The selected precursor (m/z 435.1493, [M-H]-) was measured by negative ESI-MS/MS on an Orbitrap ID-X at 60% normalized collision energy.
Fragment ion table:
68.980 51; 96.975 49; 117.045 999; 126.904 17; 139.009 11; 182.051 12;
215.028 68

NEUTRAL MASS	436.1569
PRECURSOR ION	C23H23N4O3S-
FRAGMENTS	215.028 C11H7N2OS-, 68.980 C3HS-
FORMULA	C23H24N4O3S
RDBE	14
GROUPS	amide, tertiary amine, aniline nitrogen, benzene ring, piperazine, thiazole
SMILES	O=C(Cc1csc(Nc2ccccc2)n1)N1CCN(Cc2ccc3c(c2)OCO3)CC1
